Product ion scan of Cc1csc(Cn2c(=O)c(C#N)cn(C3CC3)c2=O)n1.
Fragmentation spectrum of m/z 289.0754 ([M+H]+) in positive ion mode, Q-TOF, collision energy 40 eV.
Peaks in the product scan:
ProductMz & Abund & Ion \\
68.050 & 4.4 &  \\
70.995 & 5.6 &  \\
72.003 & 13.9 &  \\
85.011 & 5.5 &  \\
112.022 & 100.0 & C5H6NS+ \\
114.018 & 5.3 &  \\
125.016 & 57.0 &  \\
CCS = 166.4
